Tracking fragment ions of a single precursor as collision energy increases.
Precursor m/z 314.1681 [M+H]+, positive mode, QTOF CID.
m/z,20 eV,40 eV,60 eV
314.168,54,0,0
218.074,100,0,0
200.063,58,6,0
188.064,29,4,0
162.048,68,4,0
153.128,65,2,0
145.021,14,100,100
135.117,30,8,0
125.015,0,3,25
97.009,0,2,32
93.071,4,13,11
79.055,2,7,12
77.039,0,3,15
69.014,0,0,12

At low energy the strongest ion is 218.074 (C8H10F2N3O2+), but at high energy 145.021 (C5H3F2N2O+) outgrows it.
FRAGMENTS: 218.074 C8H10F2N3O2+; 200.063 C8H8F2N3O+; 188.064 C7H8F2N3O+; 162.048 C5H6F2N3O+; 153.128 C10H17O+; 145.021 C5H3F2N2O+; 135.117 C10H15+
FORMULA: C15H21F2N3O2
NAME: 5-(difluoromethyl)-N-{1-oxaspiro[5.5]undecan-4-yl}-1H-pyrazole-3-carboxamide
SMILES: O=C(NC1CCOC2(CCCCC2)C1)c1cc(C(F)F)[nH]n1
